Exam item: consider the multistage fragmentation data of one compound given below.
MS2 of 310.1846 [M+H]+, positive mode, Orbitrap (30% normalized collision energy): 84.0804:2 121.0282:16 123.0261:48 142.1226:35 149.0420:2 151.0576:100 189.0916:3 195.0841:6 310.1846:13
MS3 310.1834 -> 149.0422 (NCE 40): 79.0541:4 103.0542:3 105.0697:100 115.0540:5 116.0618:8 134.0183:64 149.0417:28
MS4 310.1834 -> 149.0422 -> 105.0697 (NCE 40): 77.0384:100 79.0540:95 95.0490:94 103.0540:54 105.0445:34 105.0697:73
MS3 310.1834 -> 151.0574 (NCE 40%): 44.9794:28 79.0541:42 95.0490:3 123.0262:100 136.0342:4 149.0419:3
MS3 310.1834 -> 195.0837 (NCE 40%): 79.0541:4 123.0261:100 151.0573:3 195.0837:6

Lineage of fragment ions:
C17H28NO2S+ -(C8H19NO2)-> C9H9S+ -(CS)-> C8H9+
C17H28NO2S+ -(C8H17NO2)-> C9H11S+
C17H28NO2S+ -(C6H13NO)-> C11H15OS+
Formula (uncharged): C17H27NO2S. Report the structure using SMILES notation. Cc1ccc(SCCOCCN2CC(C)OC(C)C2)cc1. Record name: 2-(2,6-dimethyl-4-morpholinyl)ethyl 2-[(4-methylphenyl)sulfanyl]ethyl ether.
